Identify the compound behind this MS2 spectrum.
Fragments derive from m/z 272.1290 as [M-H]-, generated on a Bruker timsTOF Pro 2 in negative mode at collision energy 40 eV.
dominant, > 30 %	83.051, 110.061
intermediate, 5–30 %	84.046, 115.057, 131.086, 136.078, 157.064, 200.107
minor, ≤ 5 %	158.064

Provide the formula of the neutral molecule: C16H19NO3
Candidate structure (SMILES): Cc1ccccc1C1CCCN1C(=O)C1CC1C(=O)O
